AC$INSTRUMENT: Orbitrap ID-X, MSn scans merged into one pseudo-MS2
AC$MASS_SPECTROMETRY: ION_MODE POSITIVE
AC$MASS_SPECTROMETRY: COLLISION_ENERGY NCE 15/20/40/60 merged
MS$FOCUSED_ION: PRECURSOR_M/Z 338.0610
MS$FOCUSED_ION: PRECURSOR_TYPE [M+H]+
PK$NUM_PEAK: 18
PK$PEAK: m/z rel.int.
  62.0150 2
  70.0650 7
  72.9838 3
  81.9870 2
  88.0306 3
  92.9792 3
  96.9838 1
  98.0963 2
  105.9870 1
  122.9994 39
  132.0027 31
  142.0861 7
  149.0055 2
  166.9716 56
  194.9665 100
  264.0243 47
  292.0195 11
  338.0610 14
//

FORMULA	C16H16ClNO3S
SMILES	CCOC(=O)C1CCCN1C(=O)c1sc2ccccc2c1Cl
